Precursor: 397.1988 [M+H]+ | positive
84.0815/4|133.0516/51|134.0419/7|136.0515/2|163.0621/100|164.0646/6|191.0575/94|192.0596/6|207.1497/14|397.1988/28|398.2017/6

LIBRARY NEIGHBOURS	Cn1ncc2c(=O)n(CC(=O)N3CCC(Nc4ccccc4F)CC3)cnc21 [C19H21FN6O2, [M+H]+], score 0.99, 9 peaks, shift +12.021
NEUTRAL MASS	396.1910
FORMULA	C20H24N6O3
RDBE	12
GROUPS	amide; methoxy; aniline nitrogen; benzene ring; piperidine; pyrazole; pyrimidine
SMILES	COc1cccc(NC2CCN(C(=O)Cn3cnc4c(cnn4C)c3=O)CC2)c1
INSTRUMENT	Bruker timsTOF Pro 2
COLLISION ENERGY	20/40/60 eV combined
CCS	190.2
